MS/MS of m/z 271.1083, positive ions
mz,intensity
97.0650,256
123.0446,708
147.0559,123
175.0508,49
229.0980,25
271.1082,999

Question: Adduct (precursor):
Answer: [M+H]+
Question: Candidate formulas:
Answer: C8H20ClN4O2P (-0.8 ppm), C15H14N2O3 (+2.2 ppm), C11H18F3O2P (+5.1 ppm); 28 CHNOPSFCl formulas within 10 ppm
Question: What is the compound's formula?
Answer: C15H14N2O3
Question: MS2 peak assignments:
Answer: 175.0508 C9H7N2O2+, 147.0559 C8H7N2O+, 123.0446 C7H7O2+, 97.0650 C6H9O+
Question: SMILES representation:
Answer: Cc1cc(C(=O)Nc2ccc3c(c2)CC(=O)N3)c(C)o1
Question: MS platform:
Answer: Bruker timsTOF Pro 2
Question: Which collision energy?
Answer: 20 eV
Question: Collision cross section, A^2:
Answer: 166.7
